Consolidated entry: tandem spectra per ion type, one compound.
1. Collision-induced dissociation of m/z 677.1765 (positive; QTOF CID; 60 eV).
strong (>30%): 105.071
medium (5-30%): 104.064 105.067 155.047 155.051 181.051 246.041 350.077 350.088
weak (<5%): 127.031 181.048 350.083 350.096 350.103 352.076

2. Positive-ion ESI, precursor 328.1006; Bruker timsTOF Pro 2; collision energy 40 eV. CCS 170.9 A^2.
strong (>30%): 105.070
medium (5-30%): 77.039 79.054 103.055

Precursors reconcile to 327.0936 from 677.1765 as [2M+Na]+, 327.0933 from 328.1006 as [M+H]+.
FORMULA: C18H17NO3S
FRAGMENTS: from the [2M+Na]+ precursor, 155.051 C8H11OS+, 105.071 C8H9+, 104.064 C8H8+
SMILES: Cc1ccc(CS(=O)(=O)Cc2cc(-c3ccccc3)on2)cc1
